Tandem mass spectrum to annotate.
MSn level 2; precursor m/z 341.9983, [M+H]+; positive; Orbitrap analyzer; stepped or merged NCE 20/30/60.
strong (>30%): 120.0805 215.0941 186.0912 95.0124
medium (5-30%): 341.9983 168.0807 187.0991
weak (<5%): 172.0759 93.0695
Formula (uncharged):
C13H12INO2
Assigned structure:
Cc1cc(NC(=O)c2ccco2)c(C)cc1I
What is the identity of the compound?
N-(4-iodo-2,5-dimethylphenyl)-2-furamide
